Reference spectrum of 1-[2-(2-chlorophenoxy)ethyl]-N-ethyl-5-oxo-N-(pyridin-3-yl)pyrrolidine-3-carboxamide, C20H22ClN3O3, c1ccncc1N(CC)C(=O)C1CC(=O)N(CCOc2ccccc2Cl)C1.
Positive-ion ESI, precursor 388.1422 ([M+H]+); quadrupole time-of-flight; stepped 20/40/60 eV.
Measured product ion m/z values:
Mass | Relative intensity | Ion
:--- | :--- | :---
82.066 | 12 | C5H8N+
110.061 | 34 | C6H8NO+
121.040 | 4 | C6H5N2O+
123.093 | 32 | C7H11N2+
149.072 | 3 | C8H9N2O+
155.027 | 4 | C8H8ClO+
175.087 | 2 | C10H11N2O+
177.103 | 45 | 
184.053 | 22 | C9H11ClNO+
203.119 | 4 | 
205.098 | 33 | 
217.098 | 2 | 
231.114 | 6 | 
238.064 | 2 | 
260.140 | 71 | 
388.143 | 100 | C20H23ClN3O3+
Collision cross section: 184.5
